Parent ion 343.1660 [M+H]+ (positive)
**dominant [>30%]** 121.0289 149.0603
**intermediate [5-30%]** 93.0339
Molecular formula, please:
C19H22N2O4
Top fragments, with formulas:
149.0603 C9H9O2+; 121.0289 C7H5O2+; 93.0339 C6H5O+
Hydrogen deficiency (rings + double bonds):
10
SMILES:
CCOc1ccc(C(=O)N2CCC(NC(=O)c3ccoc3)CC2)cc1
Instrument:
Bruker timsTOF Pro 2
Energy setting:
40 eV
CCS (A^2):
188.1
